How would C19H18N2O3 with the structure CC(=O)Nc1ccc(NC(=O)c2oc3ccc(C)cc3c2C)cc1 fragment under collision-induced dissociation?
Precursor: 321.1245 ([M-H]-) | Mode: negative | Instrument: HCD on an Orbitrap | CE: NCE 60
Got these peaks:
peak_mz   Relative
-------------------
105.0452  13
117.0703  24
133.0400  100
145.0650  18
175.0503  62
